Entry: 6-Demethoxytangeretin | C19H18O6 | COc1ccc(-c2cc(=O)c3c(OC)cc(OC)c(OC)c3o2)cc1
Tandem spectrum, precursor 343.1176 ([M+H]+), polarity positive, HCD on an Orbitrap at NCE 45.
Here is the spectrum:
strong (>30%): 313.071 [C17H13O6+]
medium (5-30%): 285.076 [C16H13O5+] 181.013
weak (<5%): 135.044 153.018 [C7H5O4+] 328.095 [C18H16O6+] 343.119 [C19H19O6+] 299.092 [C17H15O5+] 133.064 199.023
